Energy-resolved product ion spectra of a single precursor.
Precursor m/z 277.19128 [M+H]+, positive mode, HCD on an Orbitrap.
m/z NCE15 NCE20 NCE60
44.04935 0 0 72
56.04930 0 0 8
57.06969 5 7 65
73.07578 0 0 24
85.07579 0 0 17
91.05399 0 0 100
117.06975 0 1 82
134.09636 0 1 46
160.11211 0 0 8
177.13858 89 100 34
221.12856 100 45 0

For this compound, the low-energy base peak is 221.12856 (C12H17N2O2+) and the high-energy base peak is 91.05399 (C7H7+).
Identify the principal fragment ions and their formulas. 221.12856 C12H17N2O2+; 177.13858 C11H17N2+; 134.09636 C9H12N+; 117.06975 C9H9+; 91.05399 C7H7+; 85.07579 C4H9N2+; 73.07578 C3H9N2+; 57.06969 C4H9+. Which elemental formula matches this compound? C16H24N2O2. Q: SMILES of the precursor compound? CC(C)(C)OC(=O)N1CCNC(Cc2ccccc2)C1. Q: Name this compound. 1-BOC-3-BENZYLPIPERAZINE.
